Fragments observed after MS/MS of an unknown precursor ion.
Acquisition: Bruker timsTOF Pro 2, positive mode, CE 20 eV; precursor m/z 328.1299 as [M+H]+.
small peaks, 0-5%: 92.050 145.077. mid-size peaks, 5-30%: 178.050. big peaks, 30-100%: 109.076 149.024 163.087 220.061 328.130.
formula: C17H17N3O4
smiles: Cc1cccc(NC(=O)CCNC(=O)c2ccc3c(c2)OCO3)n1
name: 3-[(1,3-dioxaindan-5-yl)formamido]-N-(6-methylpyridin-2-yl)propanamide
